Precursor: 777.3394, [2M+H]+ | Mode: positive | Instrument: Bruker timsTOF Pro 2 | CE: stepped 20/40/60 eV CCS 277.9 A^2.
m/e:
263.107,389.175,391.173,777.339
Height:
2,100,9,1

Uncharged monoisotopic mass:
388.1666
Based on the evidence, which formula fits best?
C20H25ClN4O2
Which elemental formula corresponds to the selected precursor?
C40H51Cl2N8O4+
Rings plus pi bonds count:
10
What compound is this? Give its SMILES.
O=C(CCC1CCCO1)Nc1ccc(Cl)c(-c2nnc3n2CCCCC3)c1
Annotated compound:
N-(4-chloro-3-{5H,6H,7H,8H,9H-[1,2,4]triazolo[4,3-a]azepin-3-yl}phenyl)-3-(oxolan-2-yl)propanamide
